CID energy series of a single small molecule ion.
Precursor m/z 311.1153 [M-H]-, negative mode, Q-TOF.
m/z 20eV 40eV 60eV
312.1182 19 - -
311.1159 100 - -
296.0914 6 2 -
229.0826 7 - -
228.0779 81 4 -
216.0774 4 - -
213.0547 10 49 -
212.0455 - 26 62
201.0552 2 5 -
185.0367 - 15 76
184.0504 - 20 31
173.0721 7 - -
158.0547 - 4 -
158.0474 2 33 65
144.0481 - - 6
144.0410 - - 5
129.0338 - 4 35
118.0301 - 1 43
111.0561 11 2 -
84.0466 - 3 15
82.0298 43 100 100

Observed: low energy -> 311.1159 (C16H15N4O3-) base peak; high energy -> 82.0298 (C4H4NO-) base peak.
Fragments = 228.0779 C12H10N3O2-; 212.0455 C11H6N3O2-; 185.0367 C10H5N2O2-; 184.0504 C10H6N3O-; 158.0474 C9H6N2O-; 111.0561 C5H7N2O-; 84.0466 C4H6NO-; 82.0298 C4H4NO-
Formula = C16H16N4O3
Smiles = COc1ccc(-c2n[nH]cc2C(=O)NCc2cc(C)on2)cc1
